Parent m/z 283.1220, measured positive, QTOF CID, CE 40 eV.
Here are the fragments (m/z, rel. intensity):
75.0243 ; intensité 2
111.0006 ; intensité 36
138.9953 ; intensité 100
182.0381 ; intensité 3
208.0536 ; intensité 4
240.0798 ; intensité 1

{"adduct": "[M+H]+", "formula": "C14H19ClN2O2", "smiles": "CC(O)CN1CCN(C(=O)c2ccc(Cl)cc2)CC1"}
